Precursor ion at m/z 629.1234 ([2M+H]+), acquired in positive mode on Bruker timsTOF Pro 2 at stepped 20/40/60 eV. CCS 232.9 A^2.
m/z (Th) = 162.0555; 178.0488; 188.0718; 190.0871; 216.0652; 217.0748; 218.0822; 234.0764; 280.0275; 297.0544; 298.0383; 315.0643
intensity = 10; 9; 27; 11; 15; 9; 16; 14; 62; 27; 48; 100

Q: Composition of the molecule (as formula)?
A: C12H14N2O6S
Q: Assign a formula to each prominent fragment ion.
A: 315.0643 C12H15N2O6S+; 298.0383 C12H12NO6S+; 280.0275 C12H10NO5S+; 218.0822 C12H12NO3+; 188.0718 C11H10NO2+
Q: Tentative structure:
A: C(=O)(O)C1CC1C(=O)Nc1cc(S(N)(=O)=O)ccc1OC
